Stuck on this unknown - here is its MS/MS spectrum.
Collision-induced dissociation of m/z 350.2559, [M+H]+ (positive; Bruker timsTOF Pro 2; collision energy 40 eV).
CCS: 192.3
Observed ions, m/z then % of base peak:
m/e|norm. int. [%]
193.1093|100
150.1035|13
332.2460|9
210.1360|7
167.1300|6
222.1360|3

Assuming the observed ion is [M+H]+, M is 350.2559 - 1.0073 = 349.2486 Da.
Tolerance 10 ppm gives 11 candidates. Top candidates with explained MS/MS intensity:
C15H32FN5O3 -0.8 ppm, 100%
C16H36N3O3P -2.3 ppm, 100%
C18H31N5O2 +2.4 ppm, 100%
C17H36ClN3O2 -2.8 ppm, 96%
Candidate C18H31N5O2 preferred (+2.4 ppm, RDBE 6); candidates such as C15H32FN5O3 achieve the same coverage only with more heteroatom kinds.
Going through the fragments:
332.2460 C18H30N5O+, loss of water (H2O)
210.1360 C9H16N5O+, loss of C9H16O
193.1093 C9H13N4O+, loss of C9H19NO
167.1300 C8H15N4+, loss of C10H17NO2
150.1035 C8H12N3+, loss of C10H20N2O2
Matched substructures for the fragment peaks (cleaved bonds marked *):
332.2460 *C(C)(CNC(=O)NC1CCc2nc(CC)nn2C1)C1CCCCC1
210.1360 *NC(=O)NC1CCc2nc(CC)nn2C1
193.1093 *C(=O)NC1CCc2nc(CC)nn2C1
167.1300 *NC1CCc2nc(CC)nn2C1
What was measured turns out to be C(NC(=O)NC1CCc2nc(CC)nn2C1)C(C)(O)C1CCCCC1, i.e. C18H31N5O2.
